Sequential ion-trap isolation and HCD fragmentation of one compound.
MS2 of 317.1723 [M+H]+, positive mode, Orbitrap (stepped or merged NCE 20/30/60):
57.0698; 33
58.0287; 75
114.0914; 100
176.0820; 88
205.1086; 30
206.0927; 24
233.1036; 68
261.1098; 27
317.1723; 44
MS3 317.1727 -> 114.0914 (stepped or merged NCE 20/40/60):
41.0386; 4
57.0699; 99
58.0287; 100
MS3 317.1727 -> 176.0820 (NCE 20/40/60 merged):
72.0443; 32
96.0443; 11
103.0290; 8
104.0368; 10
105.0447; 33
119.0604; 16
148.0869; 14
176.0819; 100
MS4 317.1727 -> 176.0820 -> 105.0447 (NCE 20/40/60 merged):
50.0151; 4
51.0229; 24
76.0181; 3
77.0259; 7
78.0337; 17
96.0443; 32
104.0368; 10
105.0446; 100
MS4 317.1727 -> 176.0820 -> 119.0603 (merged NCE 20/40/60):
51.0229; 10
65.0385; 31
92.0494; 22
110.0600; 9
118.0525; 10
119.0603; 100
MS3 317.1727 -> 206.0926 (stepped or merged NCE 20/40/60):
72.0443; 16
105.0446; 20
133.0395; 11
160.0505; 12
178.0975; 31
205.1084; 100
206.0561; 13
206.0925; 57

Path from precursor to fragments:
C15H21N6O2+ -(C6H11N3O)-> C9H10N3O+ -(C3H5NO)-> C6H5N2+
C15H21N6O2+ -(C6H11N3O)-> C9H10N3O+ -(C2H3NO)-> C7H7N2+
formula	C15H20N6O2
smiles	CN(C)C(=O)c1ccnc(NC(=O)c2cn(C(C)(C)C)nn2)c1
